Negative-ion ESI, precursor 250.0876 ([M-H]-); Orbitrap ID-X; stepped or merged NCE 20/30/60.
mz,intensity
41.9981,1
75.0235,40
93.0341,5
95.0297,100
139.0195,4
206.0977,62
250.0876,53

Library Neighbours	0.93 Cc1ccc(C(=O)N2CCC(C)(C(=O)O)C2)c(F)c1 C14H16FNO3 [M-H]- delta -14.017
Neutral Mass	251.0958
Formula	C13H14FNO3
Precursor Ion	C13H13FNO3-
Neutral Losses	CO2 (carbon dioxide) to 206.0977
Rdbe	7
Smiles	O=C(O)C1CCCN(C(=O)c2ccccc2F)C1
